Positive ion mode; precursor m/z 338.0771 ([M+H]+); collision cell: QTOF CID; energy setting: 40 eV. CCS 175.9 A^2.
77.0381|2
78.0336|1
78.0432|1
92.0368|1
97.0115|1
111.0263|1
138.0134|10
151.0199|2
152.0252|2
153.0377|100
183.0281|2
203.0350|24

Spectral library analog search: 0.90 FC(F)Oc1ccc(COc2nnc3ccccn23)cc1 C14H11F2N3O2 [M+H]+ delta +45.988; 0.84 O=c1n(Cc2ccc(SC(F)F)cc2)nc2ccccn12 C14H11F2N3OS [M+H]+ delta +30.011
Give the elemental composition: C15H13F2N3O2S
Which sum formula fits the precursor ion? C15H14F2N3O2S+
Give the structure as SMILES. COc1cc(Cn2nc3ccccn3c2=O)ccc1SC(F)F
